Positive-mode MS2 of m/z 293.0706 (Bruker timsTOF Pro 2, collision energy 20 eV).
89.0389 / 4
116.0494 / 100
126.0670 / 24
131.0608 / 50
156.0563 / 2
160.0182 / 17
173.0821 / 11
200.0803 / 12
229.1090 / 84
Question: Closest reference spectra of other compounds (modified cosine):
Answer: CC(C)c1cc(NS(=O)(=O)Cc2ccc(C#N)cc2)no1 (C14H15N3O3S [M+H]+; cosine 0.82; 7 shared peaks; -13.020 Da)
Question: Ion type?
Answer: [M+H]+
Question: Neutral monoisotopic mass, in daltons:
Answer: 292.0630
Question: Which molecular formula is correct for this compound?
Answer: C12H12N4O3S
Question: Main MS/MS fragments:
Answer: 116.0494 C8H6N+, 89.0389 C7H5+
Question: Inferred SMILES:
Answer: c1cc(CS(=O)(=O)Nc2noc(CC)n2)ccc1C#N
